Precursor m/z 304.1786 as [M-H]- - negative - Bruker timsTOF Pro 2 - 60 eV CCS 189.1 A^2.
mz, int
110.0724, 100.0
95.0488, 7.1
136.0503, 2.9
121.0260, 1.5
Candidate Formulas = C15H23N5O2 (+2.3 ppm), C13H28N3O3P (-3.1 ppm), C10H23F4N5O (+6.6 ppm), C12H27N5O2S (-8.7 ppm), C10H21F2N9 (-9.6 ppm); 10 CHNOPSFCl formulas within 10 ppm
Formula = C15H23N5O2
Fragments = 110.0724 C5H8N3-
Groups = amide, pyrazole
Smiles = CCc1cc(NC(=O)CCCc2nc(C(C)(C)C)no2)[nH]n1
